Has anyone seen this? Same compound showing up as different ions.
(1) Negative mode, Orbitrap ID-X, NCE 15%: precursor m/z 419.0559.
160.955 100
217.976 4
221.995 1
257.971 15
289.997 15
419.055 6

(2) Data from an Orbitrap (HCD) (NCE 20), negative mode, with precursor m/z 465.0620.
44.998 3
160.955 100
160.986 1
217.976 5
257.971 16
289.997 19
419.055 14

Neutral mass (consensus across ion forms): 420.0632 from 419.0559 as [M-H]-; 420.0638 from 465.0620 as [M+HCOO]-
Formula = C20H18Cl2N2O4
Smiles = COC(=O)C(Cc1c[nH]c2ccccc12)NC(=O)COc1ccc(Cl)cc1Cl
